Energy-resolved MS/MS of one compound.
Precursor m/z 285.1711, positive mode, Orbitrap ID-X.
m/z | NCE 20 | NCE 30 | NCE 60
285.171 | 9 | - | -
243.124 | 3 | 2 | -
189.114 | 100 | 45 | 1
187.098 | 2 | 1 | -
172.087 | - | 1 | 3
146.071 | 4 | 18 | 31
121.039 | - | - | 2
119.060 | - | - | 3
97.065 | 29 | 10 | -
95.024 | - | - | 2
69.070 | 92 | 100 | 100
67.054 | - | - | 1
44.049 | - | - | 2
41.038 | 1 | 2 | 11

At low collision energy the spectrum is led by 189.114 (C10H13N4+); at high energy, 69.070 (C5H9+) takes over.
- What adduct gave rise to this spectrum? [M+H]+
- Peak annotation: 189.114 C10H13N4+; 146.071 C8H8N3+; 97.065 C6H9O+; 69.070 C5H9+; 41.038 C3H5+
- So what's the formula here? C16H20N4O
- 2D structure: N#Cc1cccc(N2CCN(C(=O)C3CCCC3)CC2)n1
- Identified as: 6-(4-cyclopentanecarbonylpiperazin-1-yl)pyridine-2-carbonitrile
